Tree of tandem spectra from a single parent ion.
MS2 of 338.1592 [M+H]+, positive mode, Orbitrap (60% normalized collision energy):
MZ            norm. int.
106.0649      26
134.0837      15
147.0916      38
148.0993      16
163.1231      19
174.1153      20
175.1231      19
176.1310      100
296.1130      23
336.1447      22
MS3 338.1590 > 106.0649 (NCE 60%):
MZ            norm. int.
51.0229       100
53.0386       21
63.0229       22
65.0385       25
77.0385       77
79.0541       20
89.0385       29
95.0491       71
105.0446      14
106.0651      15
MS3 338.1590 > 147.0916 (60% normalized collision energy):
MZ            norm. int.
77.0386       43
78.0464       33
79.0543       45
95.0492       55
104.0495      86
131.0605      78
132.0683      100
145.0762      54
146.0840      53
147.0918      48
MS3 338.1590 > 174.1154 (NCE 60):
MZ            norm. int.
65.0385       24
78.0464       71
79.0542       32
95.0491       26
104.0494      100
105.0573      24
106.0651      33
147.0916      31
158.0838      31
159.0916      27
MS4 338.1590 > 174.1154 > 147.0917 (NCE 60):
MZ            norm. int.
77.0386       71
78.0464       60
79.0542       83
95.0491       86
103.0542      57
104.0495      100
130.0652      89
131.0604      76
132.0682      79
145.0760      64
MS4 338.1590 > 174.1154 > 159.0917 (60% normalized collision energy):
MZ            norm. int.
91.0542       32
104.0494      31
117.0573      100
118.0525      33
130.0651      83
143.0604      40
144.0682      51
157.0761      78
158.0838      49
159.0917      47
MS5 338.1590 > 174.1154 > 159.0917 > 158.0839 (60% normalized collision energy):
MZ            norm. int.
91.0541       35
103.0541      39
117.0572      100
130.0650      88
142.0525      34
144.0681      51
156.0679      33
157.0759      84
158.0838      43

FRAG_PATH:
C16H19F3N5+ -(C9H11F3N4)-> C7H8N+
C16H19F3N5+ -(C7H8F3N3)-> C9H11N2+
Identify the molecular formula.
C16H18F3N5
Any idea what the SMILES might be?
c1c(CNc2nccc(C(F)(F)F)n2)cc(N2CCCC2)nc1C
